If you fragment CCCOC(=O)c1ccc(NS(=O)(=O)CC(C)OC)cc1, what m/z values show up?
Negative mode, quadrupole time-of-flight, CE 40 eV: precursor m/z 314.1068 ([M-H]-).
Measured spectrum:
90.035, 0.05 (C6H4N-)
91.043, 0.11 (C6H5N-)
92.050, 0.02 (C6H6N-)
119.038, 0.03 (C7H5NO-)
134.025, 0.09 (C7H4NO2-)
135.033, 0.23 (C7H5NO2-)
176.072, 0.11 (C10H10NO2-)
177.080, 1.00 (C10H11NO2-)
195.036, 0.04
240.034, 0.05 (C10H10NO4S-)
282.081, 0.12 (C13H16NO4S-)
314.107, 0.02 (C14H20NO5S-)
Collision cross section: 178.4
